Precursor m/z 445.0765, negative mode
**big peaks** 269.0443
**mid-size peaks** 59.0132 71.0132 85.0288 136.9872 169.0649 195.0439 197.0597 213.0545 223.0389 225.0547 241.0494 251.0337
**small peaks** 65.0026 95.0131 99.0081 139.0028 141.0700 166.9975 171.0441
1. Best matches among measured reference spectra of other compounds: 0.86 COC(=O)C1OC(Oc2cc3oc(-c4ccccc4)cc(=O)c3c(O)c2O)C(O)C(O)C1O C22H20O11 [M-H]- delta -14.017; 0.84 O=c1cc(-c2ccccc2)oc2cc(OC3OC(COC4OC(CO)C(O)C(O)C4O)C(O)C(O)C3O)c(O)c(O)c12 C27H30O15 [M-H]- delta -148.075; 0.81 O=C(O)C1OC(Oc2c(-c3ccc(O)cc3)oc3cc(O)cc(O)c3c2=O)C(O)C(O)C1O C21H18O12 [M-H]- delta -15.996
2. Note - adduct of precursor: [M-H]-
3. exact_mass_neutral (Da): 446.0849
4. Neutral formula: C21H18O11
5. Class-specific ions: 59.0132 = acetate or sugar cross-ring ion
6. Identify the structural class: Phenylpropanoids and polyketides > Flavonoids > Flavonoid glycosides
7. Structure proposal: Oc1c(O)c(OC2OC(C(=O)O)C(O)C(O)C2O)cc2oc(-c3ccccc3)cc(=O)c12
8. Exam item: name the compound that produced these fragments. Baicalin
9. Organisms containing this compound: Scutellaria baicalensis, Scutellaria lateriflora and others
10. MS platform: Orbitrap ID-X
11. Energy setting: 60% (normalized)
